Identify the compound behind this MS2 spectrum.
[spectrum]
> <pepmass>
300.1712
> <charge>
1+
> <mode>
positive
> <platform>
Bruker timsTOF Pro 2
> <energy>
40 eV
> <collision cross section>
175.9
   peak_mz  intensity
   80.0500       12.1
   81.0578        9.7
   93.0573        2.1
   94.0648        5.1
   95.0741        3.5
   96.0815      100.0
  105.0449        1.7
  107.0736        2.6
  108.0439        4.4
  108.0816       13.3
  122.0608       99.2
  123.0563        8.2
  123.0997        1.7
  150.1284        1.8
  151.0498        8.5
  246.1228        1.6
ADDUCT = [M+H]+
FORMULA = C17H21N3O2
SMILES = Cn1c(C)ccc1C(=O)NCc1ccnc(OCC2CC2)c1
NAME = N-{[2-(cyclopropylmethoxy)pyridin-4-yl]methyl}-1,5-dimethyl-1H-pyrrole-2-carboxamide
